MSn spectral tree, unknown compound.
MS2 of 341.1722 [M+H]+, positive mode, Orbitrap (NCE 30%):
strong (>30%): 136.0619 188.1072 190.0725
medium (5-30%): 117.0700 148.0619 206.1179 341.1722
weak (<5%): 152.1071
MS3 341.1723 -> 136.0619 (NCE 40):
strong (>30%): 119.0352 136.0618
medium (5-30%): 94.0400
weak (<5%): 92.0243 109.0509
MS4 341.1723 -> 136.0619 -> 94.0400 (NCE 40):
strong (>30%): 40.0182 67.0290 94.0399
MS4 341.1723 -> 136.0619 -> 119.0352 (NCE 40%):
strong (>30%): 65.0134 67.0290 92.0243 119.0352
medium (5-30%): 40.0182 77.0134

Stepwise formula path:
C17H21N6O2+ -(C12H15NO2)-> C5H6N5+ -(CH2N2)-> C4H4N3+
C17H21N6O2+ -(C12H15NO2)-> C5H6N5+ -(H3N)-> C5H3N4+
{"formula": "C17H20N6O2", "class": "Organic acids and derivatives / Carboxylic acids and derivatives", "smiles": "O=C(CCNc1ncnc2nc[nH]c12)NC(CO)Cc1ccccc1", "name": "N-(1-hydroxy-3-phenylpropan-2-yl)-3-(9H-purin-6-ylamino)propanamide"}
